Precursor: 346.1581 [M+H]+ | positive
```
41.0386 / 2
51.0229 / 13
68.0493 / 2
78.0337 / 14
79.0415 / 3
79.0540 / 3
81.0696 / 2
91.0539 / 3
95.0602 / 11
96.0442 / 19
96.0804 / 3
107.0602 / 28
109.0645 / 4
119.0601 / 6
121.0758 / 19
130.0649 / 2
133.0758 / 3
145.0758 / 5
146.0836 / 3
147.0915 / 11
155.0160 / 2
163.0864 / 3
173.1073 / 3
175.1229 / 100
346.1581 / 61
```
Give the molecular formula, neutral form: C18H23N3O2S. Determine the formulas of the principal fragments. 175.1229 C11H15N2+; 121.0758 C7H9N2+; 107.0602 C6H7N2+. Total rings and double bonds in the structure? 9. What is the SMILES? Cc1cccc(S(=O)(=O)NCC2CCN(c3ccccn3)CC2)c1. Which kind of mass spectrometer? Orbitrap ID-X, MSn scans merged into one pseudo-MS2. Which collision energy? NCE 20/40/45/60 merged.
